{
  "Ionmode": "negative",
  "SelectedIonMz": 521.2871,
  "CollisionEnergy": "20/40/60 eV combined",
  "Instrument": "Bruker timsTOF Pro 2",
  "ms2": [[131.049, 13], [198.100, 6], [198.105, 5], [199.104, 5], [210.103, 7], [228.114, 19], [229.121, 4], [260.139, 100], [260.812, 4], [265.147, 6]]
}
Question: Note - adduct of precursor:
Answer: [2M-H]-
Question: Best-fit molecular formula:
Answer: C14H19N3O2
Question: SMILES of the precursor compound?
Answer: c12ccccc1[nH]c(NCC1(OC)CCOCC1)n2
Question: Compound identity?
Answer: N-[(4-methoxyoxan-4-yl)methyl]-1H-1,3-benzodiazol-2-amine
